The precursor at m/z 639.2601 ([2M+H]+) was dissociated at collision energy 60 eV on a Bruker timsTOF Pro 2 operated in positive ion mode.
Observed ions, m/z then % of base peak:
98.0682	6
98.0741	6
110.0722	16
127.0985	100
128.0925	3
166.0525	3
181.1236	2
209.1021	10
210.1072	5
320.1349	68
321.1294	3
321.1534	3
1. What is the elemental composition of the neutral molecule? C12H16F3N5O2
2. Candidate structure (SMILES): CCn1cnnc1CNC(=O)C1CC(=O)N(CC(F)(F)F)C1
